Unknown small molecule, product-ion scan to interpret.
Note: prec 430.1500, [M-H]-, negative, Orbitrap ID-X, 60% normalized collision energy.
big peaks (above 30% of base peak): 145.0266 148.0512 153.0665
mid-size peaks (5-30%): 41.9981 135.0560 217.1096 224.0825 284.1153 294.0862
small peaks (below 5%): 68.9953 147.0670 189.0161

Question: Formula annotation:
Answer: C21H20F3N5O2
Question: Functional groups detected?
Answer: amide; benzene ring; pyrazole; pyrimidine; trifluoromethyl
Question: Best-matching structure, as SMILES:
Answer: CC(C)c1cc(=O)nc(-n2nc(C3CC3)cc2NC(=O)c2ccccc2C(F)(F)F)[nH]1
